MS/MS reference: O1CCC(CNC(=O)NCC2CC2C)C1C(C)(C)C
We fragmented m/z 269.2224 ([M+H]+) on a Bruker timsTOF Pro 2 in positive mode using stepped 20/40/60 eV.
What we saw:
79.056 3 C6H7+
81.071 11 C6H9+
83.087 2 C6H11+
85.041 3 C3H5N2O+
85.066 5 C5H9O+
86.098 9 C5H12N+
95.086 2 C7H11+
97.102 5 C7H13+
123.118 13 C9H15+
129.103 7 C6H13N2O+
140.144 7 C9H18N+
141.103 25 C7H13N2O+
141.128 5 C9H17O+
158.155 100 C9H20NO+
184.134 9 C10H18NO2+
201.160 5 C10H21N2O2+
269.224 63 C15H29N2O2+
CCS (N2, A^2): 169.7
